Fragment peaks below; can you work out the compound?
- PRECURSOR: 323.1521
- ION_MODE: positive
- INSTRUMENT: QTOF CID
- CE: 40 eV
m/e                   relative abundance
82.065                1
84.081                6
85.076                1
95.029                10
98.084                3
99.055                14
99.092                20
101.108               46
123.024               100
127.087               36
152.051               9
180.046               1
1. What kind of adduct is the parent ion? [M+H]+
2. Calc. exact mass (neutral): 322.1441
3. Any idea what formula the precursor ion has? C15H20FN4O3+
4. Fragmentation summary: 127.087 C6H11N2O+; 123.024 C7H4FO+; 101.108 C5H13N2+
5. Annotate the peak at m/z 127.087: C6H11N2O+
6. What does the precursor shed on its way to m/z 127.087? C9H9FN2O2
7. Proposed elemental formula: C15H19FN4O3
8. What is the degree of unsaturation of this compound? 8
9. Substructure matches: amide, urea, benzene ring, aryl fluoride
10. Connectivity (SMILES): NC(=O)N1CCCN(C(=O)CNC(=O)c2cccc(F)c2)CC1
